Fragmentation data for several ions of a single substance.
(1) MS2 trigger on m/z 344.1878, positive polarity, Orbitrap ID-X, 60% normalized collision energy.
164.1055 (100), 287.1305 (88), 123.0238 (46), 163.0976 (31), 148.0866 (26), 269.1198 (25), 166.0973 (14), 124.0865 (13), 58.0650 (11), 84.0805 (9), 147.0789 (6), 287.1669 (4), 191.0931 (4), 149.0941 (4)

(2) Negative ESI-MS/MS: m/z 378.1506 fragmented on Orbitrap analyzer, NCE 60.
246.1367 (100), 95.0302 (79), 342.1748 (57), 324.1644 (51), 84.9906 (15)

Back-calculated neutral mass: 343.1805 from 344.1878 as [M+H]+; 343.1812 from 378.1506 as [M+Cl]-.
Formula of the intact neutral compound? C18H22FN5O. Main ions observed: from the [M+H]+ precursor, 287.1305 C15H16FN4O+; 164.1055 C8H12N4+; 163.0976 C8H11N4+; 148.0866 C8H10N3+; 123.0238 C7H4FO+. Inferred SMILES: Cc1nc(N2CCN(C)CC2)nc(C)c1NC(=O)c1cccc(F)c1.
